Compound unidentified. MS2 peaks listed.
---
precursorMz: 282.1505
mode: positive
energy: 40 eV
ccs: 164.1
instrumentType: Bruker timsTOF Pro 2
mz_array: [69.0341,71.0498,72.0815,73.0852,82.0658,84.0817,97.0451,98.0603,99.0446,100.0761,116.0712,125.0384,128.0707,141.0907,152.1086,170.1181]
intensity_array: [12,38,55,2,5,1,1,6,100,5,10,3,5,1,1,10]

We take [M+H]+, so the intact neutral weighs 282.1505 - 1.0073 = 281.1432 Da.
16 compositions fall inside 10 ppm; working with C15H20FNO3 (+1.8 ppm; RDBE 6).
Observed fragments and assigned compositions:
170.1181 C9H16NO2+, loss of C6H5FO
116.0712 C5H10NO2+, loss of C10H11FO
99.0446 C5H7O2+, loss of C10H14FNO
98.0603 C5H8NO+, loss of C10H13FO2
72.0815 C4H10N+, loss of C11H11FO3
71.0498 C4H7O+, loss of C11H14FNO2
69.0341 C4H5O+, loss of C11H16FNO2
Each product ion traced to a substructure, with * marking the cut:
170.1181 *C(CC)CNC(=O)C1CCOC1
116.0712 *NC(=O)C1CCOC1
99.0446 *C(=O)C1CCOC1
98.0603 *C(=O)NCC(*)CC
Assigned: N-[2-(2-fluorophenoxy)butyl]oxolane-3-carboxamide / C15H20FNO3 / CCC(CNC(=O)C1CCOC1)Oc1ccccc1F
